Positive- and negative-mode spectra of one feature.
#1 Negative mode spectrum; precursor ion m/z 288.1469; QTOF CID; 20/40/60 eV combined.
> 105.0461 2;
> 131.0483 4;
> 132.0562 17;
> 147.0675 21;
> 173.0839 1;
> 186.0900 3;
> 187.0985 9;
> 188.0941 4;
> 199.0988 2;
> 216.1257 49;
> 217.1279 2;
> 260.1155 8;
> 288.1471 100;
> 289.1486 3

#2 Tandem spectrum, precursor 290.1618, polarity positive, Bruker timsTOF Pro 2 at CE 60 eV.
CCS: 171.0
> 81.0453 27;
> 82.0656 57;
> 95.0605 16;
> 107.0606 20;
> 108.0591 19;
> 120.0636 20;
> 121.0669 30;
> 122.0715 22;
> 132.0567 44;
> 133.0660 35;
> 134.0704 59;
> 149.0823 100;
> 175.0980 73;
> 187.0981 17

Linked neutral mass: 289.1542 from 288.1469 as [M-H]-; 289.1545 from 290.1618 as [M+H]+
{"formula": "C14H19N5O2", "fragments": "from the [M-H]- precursor, 260.1155 C12H14N5O2-; 216.1257 C11H14N5-; 187.0985 C10H11N4-; 147.0675 C7H7N4-; 132.0562 C7H6N3-", "smiles": "COCC(=O)N1CCC(Nc2ccc3nc(C)cn3n2)C1"}
